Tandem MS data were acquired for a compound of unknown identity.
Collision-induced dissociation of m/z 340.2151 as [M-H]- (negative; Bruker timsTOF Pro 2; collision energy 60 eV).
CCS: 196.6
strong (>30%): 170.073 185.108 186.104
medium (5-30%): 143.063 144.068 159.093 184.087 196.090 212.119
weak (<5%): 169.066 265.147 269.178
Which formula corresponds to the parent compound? C19H27N5O. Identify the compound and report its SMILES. CC(C)c1ccc2ncnc(NC3CCN(CC(=O)NC)CC3)c2c1.
